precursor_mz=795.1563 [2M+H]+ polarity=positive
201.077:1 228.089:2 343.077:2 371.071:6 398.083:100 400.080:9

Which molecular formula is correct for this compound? C19H13ClFN5O2. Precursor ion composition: C38H27Cl2F2N10O4+. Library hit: 2-(2-chloro-6-fluorophenyl)-N-(4-{4-oxo-1H,4H,5H-pyrazolo[3,4-d]pyrimidin-1-yl}phenyl)acetamide. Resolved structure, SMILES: c1nn(-c2ccc(NC(=O)Cc3c(F)cccc3Cl)cc2)c2nc[nH]c(=O)c12. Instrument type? Bruker timsTOF Pro 2. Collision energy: 20/40/60 eV combined. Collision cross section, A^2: 272.3.
